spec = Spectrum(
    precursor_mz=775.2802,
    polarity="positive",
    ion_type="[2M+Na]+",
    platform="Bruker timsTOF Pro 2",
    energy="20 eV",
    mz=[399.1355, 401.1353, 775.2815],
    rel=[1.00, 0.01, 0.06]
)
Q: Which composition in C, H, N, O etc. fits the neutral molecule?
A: C19H24N2O4S
